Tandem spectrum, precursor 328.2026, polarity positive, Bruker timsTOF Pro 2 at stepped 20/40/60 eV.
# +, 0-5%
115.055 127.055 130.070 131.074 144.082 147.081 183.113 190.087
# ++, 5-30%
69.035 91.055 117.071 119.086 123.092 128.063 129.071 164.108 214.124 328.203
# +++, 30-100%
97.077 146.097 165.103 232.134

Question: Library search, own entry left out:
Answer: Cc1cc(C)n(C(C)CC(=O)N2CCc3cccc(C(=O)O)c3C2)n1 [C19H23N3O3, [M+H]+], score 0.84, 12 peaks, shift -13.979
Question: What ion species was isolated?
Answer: [M+H]+
Question: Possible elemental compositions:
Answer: C19H25N3O2 (+2.0 ppm), C13H27F2N3O4 (-5.0 ppm), C14H31FNO4P (-6.6 ppm); 27 CHNOPSFCl formulas within 10 ppm
Question: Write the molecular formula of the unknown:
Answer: C19H25N3O2
Question: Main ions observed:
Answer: 165.103 C9H13N2O+, 146.097 C10H12N+, 97.077 C5H9N2+
Question: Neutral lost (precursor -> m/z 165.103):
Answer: C10H13NO
Question: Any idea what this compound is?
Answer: 3-(3,5-dimethyl-1H-pyrazol-1-yl)-1-[1-(hydroxymethyl)-1,2,3,4-tetrahydroisoquinolin-2-yl]butan-1-one
Question: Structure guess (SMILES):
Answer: C1Cc2ccccc2C(CO)N1C(=O)CC(C)n1nc(C)cc1C
